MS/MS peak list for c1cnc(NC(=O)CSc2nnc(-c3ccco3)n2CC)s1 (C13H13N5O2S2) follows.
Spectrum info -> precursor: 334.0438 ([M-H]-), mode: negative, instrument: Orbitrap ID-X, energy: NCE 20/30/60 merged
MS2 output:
57.975 <16> [CNS-] 65.014 <2> 69.045 <3> 99.002 <40> [C3H3N2S-] 115.963 <3> 162.067 <7> [C8H8N3O-] 165.000 <7> [C6H3N3OS-] 166.007 <32> [C6H4N3OS-] 194.038 <100> [C8H8N3OS-] 234.033 <5> [C10H8N3O2S-] 260.060 <17> 334.043 <51> [C13H12N5O2S2-]
